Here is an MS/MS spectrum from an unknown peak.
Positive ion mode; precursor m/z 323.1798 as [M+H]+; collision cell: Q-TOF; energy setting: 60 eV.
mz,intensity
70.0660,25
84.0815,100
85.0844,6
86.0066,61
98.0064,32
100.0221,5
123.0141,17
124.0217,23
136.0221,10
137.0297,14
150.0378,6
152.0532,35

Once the [M+H]+ adduct is accounted for, M = 323.1798 - 1.0073 = 322.1725 Da.
Against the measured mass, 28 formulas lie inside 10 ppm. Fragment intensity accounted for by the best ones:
C17H26N2O2S +3.2 ppm, 91%
C10H23FN8OS +8.0 ppm, 86%
C12H24F2N6S -8.1 ppm, 86%
The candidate C17H26N2O2S wins on explained fragment intensity; error +3.2 ppm, RDBE 6.
Sub-formulas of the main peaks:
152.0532 C8H10NS+, loss of C9H17NO2
124.0217 C6H6NS+, loss of C11H21NO2
123.0141 C6H5NS+, loss of C11H22NO2
98.0064 C4H4NS+, loss of C13H23NO2
86.0066 C3H4NS+, loss of C14H23NO2
84.0815 C5H10N+, loss of C12H17NO2S; tetrahydropyridinium (piperidine type)
70.0660 C4H8N+, loss of C13H19NO2S
Correct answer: C1CCC(OCC(=O)N2CCCCC2c2nccs2)C(C)C1 with formula C17H26N2O2S
